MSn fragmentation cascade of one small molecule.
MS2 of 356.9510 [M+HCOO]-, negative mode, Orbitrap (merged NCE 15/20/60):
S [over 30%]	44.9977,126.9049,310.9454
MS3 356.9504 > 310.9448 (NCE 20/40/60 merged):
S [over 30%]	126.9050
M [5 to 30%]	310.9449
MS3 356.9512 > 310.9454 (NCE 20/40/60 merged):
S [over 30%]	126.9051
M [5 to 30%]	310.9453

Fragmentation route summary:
C9H11ClIN2O3- -(CH2O2)-> C8H9ClIN2O-
C9H11ClIN2O3- -(CH2O2)-> C8H9ClIN2O-
1. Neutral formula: C8H10ClIN2O
2. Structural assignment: CC(CO)Nc1cc(I)c(Cl)cn1
